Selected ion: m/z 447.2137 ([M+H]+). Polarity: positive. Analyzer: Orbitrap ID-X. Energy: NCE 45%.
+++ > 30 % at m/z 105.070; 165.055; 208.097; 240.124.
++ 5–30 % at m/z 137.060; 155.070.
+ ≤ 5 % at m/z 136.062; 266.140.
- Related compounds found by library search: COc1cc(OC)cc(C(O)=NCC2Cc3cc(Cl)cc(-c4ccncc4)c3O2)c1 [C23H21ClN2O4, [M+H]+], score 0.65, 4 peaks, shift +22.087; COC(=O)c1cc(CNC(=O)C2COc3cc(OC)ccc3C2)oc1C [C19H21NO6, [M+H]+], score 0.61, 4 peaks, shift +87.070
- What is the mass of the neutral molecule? 446.2066
- Formula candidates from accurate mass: C24H26N6O3 (-0.5 ppm), C19H37F2O5PS (-0.7 ppm), C18H40Cl2N4S2 (-1.6 ppm), C20H35Cl2F3N2O (-3.2 ppm); 85 CHNOPSFCl formulas within 5 ppm
- Determine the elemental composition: C24H26N6O3
- Structure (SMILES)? COc1cc(OC)cc(C(=O)NCCn2ncc3c(NCCc4ccccc4)ncnc32)c1
